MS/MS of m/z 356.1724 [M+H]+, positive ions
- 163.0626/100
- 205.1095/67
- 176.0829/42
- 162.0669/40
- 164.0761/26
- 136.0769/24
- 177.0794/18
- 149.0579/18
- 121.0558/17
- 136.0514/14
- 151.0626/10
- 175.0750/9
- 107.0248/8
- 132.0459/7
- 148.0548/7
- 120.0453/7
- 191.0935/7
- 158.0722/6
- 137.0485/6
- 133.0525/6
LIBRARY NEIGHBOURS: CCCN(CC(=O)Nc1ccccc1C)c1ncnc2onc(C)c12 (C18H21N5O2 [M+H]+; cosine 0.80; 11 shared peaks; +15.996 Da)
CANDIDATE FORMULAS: C18H21N5O3 (+1.9 ppm), C17H25NO7 (+5.7 ppm), C11H26N5O6P (+8.6 ppm); 46 CHNOPSFCl formulas within 10 ppm
FORMULA: C18H21N5O3
FRAGMENTS: 205.1095 C10H13N4O+, 176.0829 C9H10N3O+, 163.0626 C7H7N4O+, 162.0669 C8H8N3O+, 136.0769 C8H10NO+
SMILES: c1ccc(NC(=O)CN(CCC)c2ncnc3onc(C)c23)c(OC)c1
INSTRUMENT: Bruker timsTOF Pro 2
COLLISION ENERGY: 40 eV
CCS: 189.3
